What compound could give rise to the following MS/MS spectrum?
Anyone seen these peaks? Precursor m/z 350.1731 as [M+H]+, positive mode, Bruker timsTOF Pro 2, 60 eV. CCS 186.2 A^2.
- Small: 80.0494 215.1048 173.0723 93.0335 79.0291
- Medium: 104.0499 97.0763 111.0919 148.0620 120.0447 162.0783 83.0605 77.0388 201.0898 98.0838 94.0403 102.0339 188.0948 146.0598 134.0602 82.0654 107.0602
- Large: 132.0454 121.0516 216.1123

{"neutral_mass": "349.1651", "precursor_ion": "C18H20N7O+", "formula": "C18H19N7O", "smiles": "CC1CN(Cc2nc3ccccc3o2)CCN1c1ccc2nncn2n1"}
